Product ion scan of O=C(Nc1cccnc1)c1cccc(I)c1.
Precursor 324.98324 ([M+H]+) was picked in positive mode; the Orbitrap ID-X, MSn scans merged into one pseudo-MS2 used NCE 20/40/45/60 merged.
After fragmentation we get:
over 30%: 96.04424 324.98320 [C12H10IN2O+]
5 to 30%: 68.04936 76.03066 [C6H4+] 94.04125 104.02562 [C7H4O+] 121.03955 [C6H5N2O+] 198.07871 [C12H10N2O+] 220.94614 230.93049 [C7H4IO+]
up to 5%: 41.03858 50.01509 95.06030 [C5H7N2+] 169.07620 [C11H9N2+] 197.07101 [C12H9N2O+] 202.93543 [C6H4I+] 230.94133
